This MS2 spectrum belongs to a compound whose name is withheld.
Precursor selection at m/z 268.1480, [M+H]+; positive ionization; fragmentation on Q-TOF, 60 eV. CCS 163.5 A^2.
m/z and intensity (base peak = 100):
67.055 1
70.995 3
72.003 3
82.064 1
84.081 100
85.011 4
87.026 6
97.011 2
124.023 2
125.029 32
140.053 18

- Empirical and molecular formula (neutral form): C13H21N3OS
- Assigned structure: CCc1cnc(C(C)NC(=O)C2CCCCN2)s1
